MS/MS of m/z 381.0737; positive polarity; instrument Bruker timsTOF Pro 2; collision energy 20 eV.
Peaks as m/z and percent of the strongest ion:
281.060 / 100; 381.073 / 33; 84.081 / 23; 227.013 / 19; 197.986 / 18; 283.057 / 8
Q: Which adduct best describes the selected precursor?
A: [M+H]+
Q: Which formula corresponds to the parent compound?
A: C14H15F3N2O5S
Q: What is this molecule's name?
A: 6-{[3-(2,2,2-trifluoroethoxy)piperidin-1-yl]sulfonyl}-2,3-dihydro-1,3-benzoxazol-2-one
Q: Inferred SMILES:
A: O=c1[nH]c2ccc(S(=O)(=O)N3CCCC(OCC(F)(F)F)C3)cc2o1
